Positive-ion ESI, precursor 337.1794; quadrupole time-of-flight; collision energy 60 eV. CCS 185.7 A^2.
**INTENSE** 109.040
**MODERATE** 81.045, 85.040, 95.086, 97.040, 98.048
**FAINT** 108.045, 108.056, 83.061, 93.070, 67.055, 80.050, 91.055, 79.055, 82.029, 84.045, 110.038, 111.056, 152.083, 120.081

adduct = [M+H]+
formula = C15H21FN6O2
precursor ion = C15H22FN6O2+
fragments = 109.040 C5H5N2O+; 108.056 C5H6N3+; 97.040 C4H5N2O+; 95.086 C7H11+; 85.040 C3H5N2O+
groups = amide
smiles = o1c(C)nnc1Cn1nnc(C(=O)NCC2CCC(F)CC2)c1C
